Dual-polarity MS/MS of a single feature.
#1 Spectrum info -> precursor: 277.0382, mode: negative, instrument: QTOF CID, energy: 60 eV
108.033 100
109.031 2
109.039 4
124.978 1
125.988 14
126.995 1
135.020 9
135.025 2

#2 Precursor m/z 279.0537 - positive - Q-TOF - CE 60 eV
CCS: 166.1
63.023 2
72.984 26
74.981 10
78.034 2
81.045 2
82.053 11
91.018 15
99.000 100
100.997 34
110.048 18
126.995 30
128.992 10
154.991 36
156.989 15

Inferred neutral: 278.0455 from 277.0382 as [M-H]-; 278.0464 from 279.0537 as [M+H]+
Proposed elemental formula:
C13H11ClN2O3
Peak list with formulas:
from the [M+H]+ precursor, 154.991 C7H4ClO2+; 126.995 C6H4ClO+; 110.048 C5H6N2O+; 99.000 C5H4Cl+; 91.018 C6H3O+
Structural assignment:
COc1ncccc1NC(=O)c1ccc(O)c(Cl)c1
